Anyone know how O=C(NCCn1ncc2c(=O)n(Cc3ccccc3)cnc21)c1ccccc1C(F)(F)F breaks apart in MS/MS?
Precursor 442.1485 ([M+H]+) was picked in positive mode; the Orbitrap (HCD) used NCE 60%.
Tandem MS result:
strong (>30%): 91.0539 [C7H7+] 130.0284 [C8H4NO+] 150.0346 [C8H5FNO+] 173.0207 [C8H4F3O+]
medium (5-30%): 145.0256 [C7H4F3+] 196.0566 [C10H8F2NO+] 216.0631 [C10H9F3NO+] 253.1083 [C14H13N4O+]
